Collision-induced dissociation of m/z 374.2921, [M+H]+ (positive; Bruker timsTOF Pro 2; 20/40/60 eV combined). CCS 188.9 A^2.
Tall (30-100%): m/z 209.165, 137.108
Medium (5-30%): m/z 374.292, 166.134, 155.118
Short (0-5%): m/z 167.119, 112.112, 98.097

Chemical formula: C21H35N5O. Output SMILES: CC(NC(=O)N1CC(C)(C)C1c1nccn1C)C1CCCN(C2CCC2)C1.
